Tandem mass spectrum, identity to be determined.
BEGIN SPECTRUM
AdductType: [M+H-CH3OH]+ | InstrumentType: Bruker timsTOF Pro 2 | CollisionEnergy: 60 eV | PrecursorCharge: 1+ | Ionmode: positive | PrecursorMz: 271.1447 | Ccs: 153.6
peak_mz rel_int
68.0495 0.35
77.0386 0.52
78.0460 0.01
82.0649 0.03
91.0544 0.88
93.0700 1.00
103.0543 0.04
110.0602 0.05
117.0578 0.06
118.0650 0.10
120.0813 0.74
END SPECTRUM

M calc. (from [M+H-CH3OH]+): 271.1447 + 31.0189 = 302.1636 Da
The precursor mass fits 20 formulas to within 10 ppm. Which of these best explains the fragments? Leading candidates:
C14H23FN2O4 -1.8 ppm, 100%
C17H22N2O3 +2.0 ppm, 100%
C11H23N6O2P +5.4 ppm, 100%
C10H19FN8O2 +7.1 ppm, 100%
Tie-break: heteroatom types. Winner C17H22N2O3 (+2.0 ppm, RDBE 8); runner-up C14H23FN2O4 needs more element kinds.
With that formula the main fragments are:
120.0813 C8H10N+, loss of C8H9NO2
93.0700 C7H9+, loss of C9H10N2O2
91.0544 C7H7+, loss of C9H12N2O2; benzyl/tropylium
77.0386 C6H5+, loss of C10H14N2O2; phenyl
68.0495 C4H6N+, loss of C12H13NO2
This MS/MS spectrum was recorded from COCc1ccccc1CNC(=O)CCc1c(C)noc1C, which has the formula C17H22N2O3.
